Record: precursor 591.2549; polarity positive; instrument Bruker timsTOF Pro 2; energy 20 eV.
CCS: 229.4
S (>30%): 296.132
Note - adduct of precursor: [2M+H]+. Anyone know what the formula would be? C15H21NO3S. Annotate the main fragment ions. 296.132 C15H22NO3S+.
